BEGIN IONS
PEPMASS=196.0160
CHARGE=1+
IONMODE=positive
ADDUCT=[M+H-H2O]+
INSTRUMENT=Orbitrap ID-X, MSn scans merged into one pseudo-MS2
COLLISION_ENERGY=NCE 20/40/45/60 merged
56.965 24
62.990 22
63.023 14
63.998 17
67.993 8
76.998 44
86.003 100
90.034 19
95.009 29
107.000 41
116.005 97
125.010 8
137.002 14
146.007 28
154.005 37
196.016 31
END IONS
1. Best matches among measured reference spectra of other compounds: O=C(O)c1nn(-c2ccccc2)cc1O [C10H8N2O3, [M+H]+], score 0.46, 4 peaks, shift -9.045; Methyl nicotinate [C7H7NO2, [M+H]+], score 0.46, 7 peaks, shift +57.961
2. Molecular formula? C9H8ClNO3
3. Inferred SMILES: CC(=O)Nc1c(Cl)cccc1C(=O)O
